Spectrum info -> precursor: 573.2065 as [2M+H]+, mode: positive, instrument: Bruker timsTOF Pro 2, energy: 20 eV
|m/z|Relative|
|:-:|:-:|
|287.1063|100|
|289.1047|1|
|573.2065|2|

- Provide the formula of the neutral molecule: C12H18N2O4S
